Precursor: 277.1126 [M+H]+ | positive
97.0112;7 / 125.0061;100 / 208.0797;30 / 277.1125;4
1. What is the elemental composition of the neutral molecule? C13H16N4OS
2. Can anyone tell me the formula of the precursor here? C13H17N4OS+
3. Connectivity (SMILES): Cc1ccsc1C(=O)N1CCCC(n2cncn2)C1
4. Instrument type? Bruker timsTOF Pro 2
5. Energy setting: stepped 20/40/60 eV
